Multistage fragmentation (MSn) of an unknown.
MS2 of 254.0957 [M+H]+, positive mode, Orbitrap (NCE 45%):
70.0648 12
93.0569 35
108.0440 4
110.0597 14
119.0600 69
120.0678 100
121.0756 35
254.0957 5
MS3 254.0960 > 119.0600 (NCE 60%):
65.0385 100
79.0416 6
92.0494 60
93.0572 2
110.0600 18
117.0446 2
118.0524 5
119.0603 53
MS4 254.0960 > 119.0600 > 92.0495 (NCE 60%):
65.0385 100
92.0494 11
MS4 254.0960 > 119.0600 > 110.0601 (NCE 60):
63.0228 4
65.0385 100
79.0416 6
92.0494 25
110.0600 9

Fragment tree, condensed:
C11H16N3O2S+ -(C4H9NO2S)-> C7H7N2+ -(CHN)-> C6H6N+
Chemical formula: C11H15N3O2S. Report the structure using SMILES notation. O=S(=O)(N1CCCC1)N1CCc2cccnc21. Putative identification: 1-{1H,2H,3H-pyrrolo[2,3-b]pyridine-1-sulfonyl}pyrrolidine.
